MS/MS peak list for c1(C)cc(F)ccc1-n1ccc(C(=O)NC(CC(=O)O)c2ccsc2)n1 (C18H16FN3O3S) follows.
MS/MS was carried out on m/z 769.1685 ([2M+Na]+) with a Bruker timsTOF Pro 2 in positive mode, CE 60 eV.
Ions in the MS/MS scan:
113.0065, 27; 155.0158, 20; 203.0618, 100; 242.0701, 71
